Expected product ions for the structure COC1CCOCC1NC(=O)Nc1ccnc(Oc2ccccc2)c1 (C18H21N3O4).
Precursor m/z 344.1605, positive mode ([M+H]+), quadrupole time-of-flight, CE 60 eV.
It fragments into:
93.045/100% C5H5N2+
187.087/99% C11H11N2O+
213.067/32% C12H9N2O2+
111.056/31% C5H7N2O+
77.039/27% C6H5+
159.092/24% C10H11N2+
137.035/22% C6H5N2O2+
146.061/19%
119.025/18% C6H3N2O+
115.055/15%
104.050/14%
143.073/12% C10H9N+
145.077/11%
144.079/10%
142.066/10% C10H8N+
170.061/8% C11H8NO+
